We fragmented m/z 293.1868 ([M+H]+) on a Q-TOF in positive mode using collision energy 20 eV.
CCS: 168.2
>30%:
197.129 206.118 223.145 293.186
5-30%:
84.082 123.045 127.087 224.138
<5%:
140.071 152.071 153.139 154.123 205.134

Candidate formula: C16H24N2O3. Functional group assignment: amide, piperidine, furan. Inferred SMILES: Cc1coc(C(=O)N2CCCC(NC(=O)C(C)C)C2)c1C.
